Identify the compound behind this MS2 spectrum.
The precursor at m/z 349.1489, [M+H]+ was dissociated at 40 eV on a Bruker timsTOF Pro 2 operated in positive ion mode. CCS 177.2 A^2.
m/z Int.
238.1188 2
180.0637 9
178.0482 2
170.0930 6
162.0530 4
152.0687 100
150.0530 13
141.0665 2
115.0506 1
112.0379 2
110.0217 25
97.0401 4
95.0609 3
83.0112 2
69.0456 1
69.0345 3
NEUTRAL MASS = 348.1409
FORMULA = C14H19F3N4O3
SMILES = Cc1noc(COC2CN(C(=O)C3CCN(CC(F)(F)F)C3)C2)n1
NAME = 3-methyl-5-[({1-[1-(2,2,2-trifluoroethyl)pyrrolidine-3-carbonyl]azetidin-3-yl}oxy)methyl]-1,2,4-oxadiazole
